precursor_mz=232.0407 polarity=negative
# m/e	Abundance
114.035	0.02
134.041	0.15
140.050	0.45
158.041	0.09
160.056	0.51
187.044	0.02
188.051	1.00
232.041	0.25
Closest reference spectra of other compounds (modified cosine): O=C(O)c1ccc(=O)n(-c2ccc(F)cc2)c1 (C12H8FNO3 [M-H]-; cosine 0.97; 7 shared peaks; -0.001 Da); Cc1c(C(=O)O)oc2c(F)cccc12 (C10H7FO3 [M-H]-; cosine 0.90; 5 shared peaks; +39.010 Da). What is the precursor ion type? [M-H]-. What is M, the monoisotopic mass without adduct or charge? 233.0488. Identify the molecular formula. C12H8FNO3. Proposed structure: O=C(O)c1ccc(=O)n(-c2cccc(F)c2)c1. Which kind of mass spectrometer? Orbitrap ID-X. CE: NCE 15/20/60 merged.
